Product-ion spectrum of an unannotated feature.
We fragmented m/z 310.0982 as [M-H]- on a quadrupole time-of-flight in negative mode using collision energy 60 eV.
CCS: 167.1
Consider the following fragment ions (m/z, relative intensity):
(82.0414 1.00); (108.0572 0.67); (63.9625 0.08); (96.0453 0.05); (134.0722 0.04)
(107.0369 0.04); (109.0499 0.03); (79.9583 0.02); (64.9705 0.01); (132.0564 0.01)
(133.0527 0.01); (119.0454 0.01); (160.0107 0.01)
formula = C12H17N5O3S
smiles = Cc1nc2n(n1)CCCC2NS(=O)(=O)c1c(C)noc1C
name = 3,5-dimethyl-N-{2-methyl-5H,6H,7H,8H-[1,2,4]triazolo[1,5-a]pyridin-8-yl}-1,2-oxazole-4-sulfonamide
